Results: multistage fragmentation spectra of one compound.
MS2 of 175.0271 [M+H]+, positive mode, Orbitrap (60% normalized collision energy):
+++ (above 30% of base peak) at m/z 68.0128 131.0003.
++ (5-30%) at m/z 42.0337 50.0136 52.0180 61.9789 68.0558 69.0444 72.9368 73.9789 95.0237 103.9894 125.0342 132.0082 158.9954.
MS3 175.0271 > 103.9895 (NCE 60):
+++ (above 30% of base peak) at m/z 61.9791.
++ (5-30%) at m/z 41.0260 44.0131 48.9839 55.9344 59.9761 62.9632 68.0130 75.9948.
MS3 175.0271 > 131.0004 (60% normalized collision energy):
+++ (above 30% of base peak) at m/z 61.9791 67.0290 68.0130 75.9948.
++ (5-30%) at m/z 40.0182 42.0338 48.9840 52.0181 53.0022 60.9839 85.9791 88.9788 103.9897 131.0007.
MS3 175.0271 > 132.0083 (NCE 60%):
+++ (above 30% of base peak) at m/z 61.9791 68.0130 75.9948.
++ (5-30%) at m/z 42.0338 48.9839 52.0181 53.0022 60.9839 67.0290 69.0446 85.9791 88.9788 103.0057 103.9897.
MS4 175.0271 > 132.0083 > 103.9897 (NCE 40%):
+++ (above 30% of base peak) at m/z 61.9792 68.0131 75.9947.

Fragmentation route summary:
C6H8ClN2O2+ -(C2H4O)-> C4H4ClN2O+
C6H8ClN2O2+ -(C2H3O)-> C4H5ClN2O+ -(CH2N)-> C3H3ClNO+
1. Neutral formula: C6H7ClN2O2
2. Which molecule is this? 6-CHLORO-3,4-DIMETHOXYPYRIDAZINE
3. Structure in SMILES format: COc1cc(Cl)nnc1OC
